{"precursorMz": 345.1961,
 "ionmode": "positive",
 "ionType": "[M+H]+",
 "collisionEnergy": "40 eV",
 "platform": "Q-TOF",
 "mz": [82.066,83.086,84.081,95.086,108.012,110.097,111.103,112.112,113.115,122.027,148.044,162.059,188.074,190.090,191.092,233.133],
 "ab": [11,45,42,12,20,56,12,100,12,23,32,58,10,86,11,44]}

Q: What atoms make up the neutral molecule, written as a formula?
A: C15H28N4O3S
Q: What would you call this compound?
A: N-(2-cyanoethyl)-2-[(3-ethyl-1-methanesulfonylpiperidin-4-yl)amino]-N-methylpropanamide
Q: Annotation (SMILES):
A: CCC1CN(S(C)(=O)=O)CCC1NC(C)C(=O)N(C)CCC#N
